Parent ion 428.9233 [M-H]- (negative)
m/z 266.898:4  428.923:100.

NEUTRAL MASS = 429.9307
FORMULA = C14H11IN2O2S2
PRECURSOR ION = C14H10IN2O2S2-
FRAGMENTS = 266.898 C6H4IO2S-
GROUPS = sulfonamide, benzene ring, thiazole
SMILES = Cc1cccc2sc(NS(=O)(=O)c3ccc(I)cc3)nc12
INSTRUMENT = Orbitrap ID-X
COLLISION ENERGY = 20% (normalized)
